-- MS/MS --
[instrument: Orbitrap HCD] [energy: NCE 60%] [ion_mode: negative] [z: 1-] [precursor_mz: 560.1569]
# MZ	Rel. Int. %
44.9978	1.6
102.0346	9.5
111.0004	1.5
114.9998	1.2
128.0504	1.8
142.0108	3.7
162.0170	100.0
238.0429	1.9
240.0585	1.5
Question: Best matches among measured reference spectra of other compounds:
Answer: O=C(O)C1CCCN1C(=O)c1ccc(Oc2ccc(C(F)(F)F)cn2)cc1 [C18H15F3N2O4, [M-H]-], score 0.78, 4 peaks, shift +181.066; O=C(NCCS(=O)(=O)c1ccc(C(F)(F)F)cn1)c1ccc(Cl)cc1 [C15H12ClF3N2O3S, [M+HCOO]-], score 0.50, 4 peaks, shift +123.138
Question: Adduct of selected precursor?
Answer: [M+HCOO]-
Question: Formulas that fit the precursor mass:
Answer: C27H25ClF3N3O2 (-0.1 ppm), C21H35ClFNO6S2 (+1.7 ppm), C17H25F4N7O5S (+2.5 ppm), C19H22F4N9O2P (+3.3 ppm), C14H29F4N7O5S2 (-4.0 ppm); 205 CHNOPSFCl formulas within 5 ppm
Question: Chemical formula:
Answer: C27H25ClF3N3O2
Question: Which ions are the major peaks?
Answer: 162.0170 C6H3F3NO-, 142.0108 C6H2F2NO-, 102.0346 C7H4N-
Question: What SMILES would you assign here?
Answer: CC(NC(=O)C(C)(C)Oc1ccc(C(F)(F)F)cn1)C(Cc1ccc(Cl)cc1)c1cccc(C#N)c1
